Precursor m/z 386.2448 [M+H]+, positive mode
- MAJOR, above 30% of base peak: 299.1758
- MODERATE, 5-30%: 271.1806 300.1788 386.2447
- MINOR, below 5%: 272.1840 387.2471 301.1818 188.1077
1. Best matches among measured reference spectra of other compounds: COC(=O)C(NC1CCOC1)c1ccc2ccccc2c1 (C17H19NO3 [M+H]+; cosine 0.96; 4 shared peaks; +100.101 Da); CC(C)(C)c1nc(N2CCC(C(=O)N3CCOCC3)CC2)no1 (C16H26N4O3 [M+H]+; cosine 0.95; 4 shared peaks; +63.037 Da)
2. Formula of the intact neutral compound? C22H31N3O3
3. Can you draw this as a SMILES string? O=C(C1CCCCN1C(=O)c1cccc(CN2CCCC2)c1)N1CCOCC1
4. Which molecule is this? 4-(1-{3-[(pyrrolidin-1-yl)methyl]benzoyl}piperidine-2-carbonyl)morpholine
5. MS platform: Bruker timsTOF Pro 2
6. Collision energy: 20 eV
7. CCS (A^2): 189.8
